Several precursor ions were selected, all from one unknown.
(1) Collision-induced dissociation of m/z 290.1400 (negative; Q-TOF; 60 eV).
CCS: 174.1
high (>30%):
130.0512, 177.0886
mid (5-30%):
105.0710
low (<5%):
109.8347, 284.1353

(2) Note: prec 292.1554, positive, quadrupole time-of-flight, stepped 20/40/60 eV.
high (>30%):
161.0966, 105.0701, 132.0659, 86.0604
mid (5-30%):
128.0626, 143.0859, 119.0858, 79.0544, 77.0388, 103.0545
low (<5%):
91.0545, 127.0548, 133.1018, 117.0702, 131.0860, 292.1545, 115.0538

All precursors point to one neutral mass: 291.1473 from 290.1400 as [M-H]-, 291.1481 from 292.1554 as [M+H]+.
Proposed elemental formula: C16H21NO4. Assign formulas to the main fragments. from the [M+H]+ precursor, 161.0966 C11H13O+; 132.0659 C5H10NO3+; 128.0626 C10H8+; 105.0701 C8H9+; 86.0604 C4H8NO+. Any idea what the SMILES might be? Cc1ccc(CCCC(=O)N2CCOCC2C(=O)O)cc1.
